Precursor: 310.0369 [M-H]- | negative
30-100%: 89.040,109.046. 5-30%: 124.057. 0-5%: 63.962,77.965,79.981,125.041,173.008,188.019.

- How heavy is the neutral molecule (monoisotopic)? 311.0439
- What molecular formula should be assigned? C11H12F3NO4S
- What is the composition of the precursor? C11H11F3NO4S-
- What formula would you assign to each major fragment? 109.046 C7H6F-; 89.040 C7H5-
- Report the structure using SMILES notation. Cc1ccc(S(=O)(=O)NC(CC(F)F)C(=O)O)cc1F
- Instrument: Bruker timsTOF Pro 2
- Energy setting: 60 eV
- Collision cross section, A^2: 160.8
